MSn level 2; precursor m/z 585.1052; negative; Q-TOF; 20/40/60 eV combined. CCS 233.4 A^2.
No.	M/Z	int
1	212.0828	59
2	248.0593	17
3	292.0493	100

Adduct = [2M-H]-
Formula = C13H12ClN3O3
Name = 2-chloro-5-(1,3-dimethyl-1H-pyrazole-5-amido)benzoic acid
Smiles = Cc1cc(C(=O)Nc2ccc(Cl)c(C(=O)O)c2)n(C)n1
